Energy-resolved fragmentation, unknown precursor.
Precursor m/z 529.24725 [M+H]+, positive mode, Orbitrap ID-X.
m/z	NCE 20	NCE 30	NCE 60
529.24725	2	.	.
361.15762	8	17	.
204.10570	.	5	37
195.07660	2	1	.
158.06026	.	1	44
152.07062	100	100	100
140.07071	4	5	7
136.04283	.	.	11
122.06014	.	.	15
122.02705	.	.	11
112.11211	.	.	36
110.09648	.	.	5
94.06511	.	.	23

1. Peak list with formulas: 361.15762 C19H25N2O3S+, 204.10570 C9H18NO2S+, 158.06026 C10H8NO+, 152.07062 C8H10NO2+, 136.04283 C4H10NO2S+, 122.06014 C7H8NO+, 122.02705 C3H8NO2S+, 112.11211 C7H14N+
2. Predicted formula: C27H36N4O5S
3. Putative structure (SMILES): CCS(=O)(=O)N1CCC(C(C)n2c(C)c(C(=O)NCc3c(OC)cc(C)[nH]c3=O)c3ccccc32)CC1
